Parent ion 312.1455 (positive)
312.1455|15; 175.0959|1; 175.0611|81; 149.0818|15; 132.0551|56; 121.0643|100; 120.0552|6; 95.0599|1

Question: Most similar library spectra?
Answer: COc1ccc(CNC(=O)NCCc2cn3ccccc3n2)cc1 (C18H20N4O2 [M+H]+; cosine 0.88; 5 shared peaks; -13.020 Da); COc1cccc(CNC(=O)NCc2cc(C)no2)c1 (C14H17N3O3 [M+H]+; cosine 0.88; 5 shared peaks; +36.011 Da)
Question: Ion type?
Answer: [M+H]+
Question: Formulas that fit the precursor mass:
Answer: C16H17N5O2 (0.0 ppm), C13H21ClF3N3 (+2.0 ppm), C13H18FN5O3 (-3.7 ppm), C11H17F4N5O (+4.2 ppm), C13H23F2NO3S (+5.0 ppm); 14 CHNOPSFCl formulas within 5 ppm
Question: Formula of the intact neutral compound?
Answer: C16H17N5O2
Question: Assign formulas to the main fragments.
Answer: 175.0611 C8H7N4O+, 149.0818 C7H9N4+, 132.0551 C7H6N3+, 121.0643 C8H9O+, 120.0552 C6H6N3+
Question: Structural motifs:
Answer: methoxy, urea, benzene ring, pyridine
Question: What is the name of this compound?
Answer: 1-(4-methoxybenzyl)-3-([1,2,4]triazolo[4,3-a]pyridin-3-ylmethyl)urea
Question: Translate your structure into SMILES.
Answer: COc1ccc(CNC(=O)NCc2nnc3ccccn23)cc1
Question: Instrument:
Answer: Orbitrap ID-X
Question: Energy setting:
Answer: 30% (normalized)
